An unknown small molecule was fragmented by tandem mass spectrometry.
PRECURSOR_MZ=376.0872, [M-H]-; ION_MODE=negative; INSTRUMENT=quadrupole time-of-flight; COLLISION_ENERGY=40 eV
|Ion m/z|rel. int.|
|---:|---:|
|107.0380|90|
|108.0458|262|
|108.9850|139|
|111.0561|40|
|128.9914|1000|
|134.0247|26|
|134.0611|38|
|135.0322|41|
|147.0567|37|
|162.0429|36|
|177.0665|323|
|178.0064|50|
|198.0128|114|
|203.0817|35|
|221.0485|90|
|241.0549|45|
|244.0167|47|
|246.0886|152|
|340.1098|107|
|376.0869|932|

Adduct [M-H]- -> M = 376.0872 + 1.0073 = 377.0945 Da
We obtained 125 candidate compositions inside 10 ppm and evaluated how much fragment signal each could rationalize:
C18H17ClFN3O3 +0.6 ppm, 100%
C11H17ClFN9OS -1.2 ppm, 100%
C15H18ClF2N3O4 -2.4 ppm, 98%
C13H18Cl2FN7O +2.9 ppm, 100%
C12H18ClFN7O2P +3.3 ppm, 100%
NOTE: C18H17ClFN3O3 and C13H18Cl2FN7O tie on coverage -> reporting C18H17ClFN3O3 (+0.6 ppm, RDBE 11)
Main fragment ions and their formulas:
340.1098 C18H15FN3O3-, loss of hydrogen chloride (ClH)
246.0886 C12H12N3O3-, loss of C6H4ClF
221.0485 C11H10ClN2O-, loss of C7H6FNO2
198.0128 C9H6ClFNO-, loss of C9H10N2O2
178.0064 C9H5ClNO-, loss of C9H11FN2O2
177.0665 C9H9N2O2-, loss of C9H7ClFNO
128.9914 C6H3ClF-, loss of C12H13N3O3
108.9850 C6H2Cl-, loss of C12H14FN3O3
108.0458 C6H6NO-, loss of C12H10ClFN2O2
Which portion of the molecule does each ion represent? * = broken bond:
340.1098 *c1ccc(C(=O)N2CCN(C(=O)c3c[nH]c(=O)cc3C)CC2)c(F)c1
246.0886 *C(=O)N1CCN(C(=O)c2c[nH]c(=O)cc2C)CC1
221.0485 *c1cc(Cl)ccc1C(=O)N1CCN(*)CC1
128.9914 *c1ccc(Cl)cc1F
Compound: Cc1cc(=O)[nH]cc1C(=O)N1CCN(C(=O)c2ccc(Cl)cc2F)CC1; Formula: C18H17ClFN3O3
